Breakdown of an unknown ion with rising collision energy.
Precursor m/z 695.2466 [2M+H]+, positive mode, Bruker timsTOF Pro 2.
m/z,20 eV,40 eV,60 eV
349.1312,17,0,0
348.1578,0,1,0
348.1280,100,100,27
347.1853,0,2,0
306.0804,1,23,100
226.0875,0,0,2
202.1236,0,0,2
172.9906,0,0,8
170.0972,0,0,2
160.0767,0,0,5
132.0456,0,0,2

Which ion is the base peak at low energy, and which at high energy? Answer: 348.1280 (C18H22NO4S+) and 306.0804 (C15H16NO4S+), respectively.
Q: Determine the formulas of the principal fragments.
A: 348.1280 C18H22NO4S+; 306.0804 C15H16NO4S+
Q: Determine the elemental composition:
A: C18H21NO4S
Q: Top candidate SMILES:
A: CC(C)c1ccc2c(c1)CCCN2C(=O)c1ccc(S(C)(=O)=O)o1
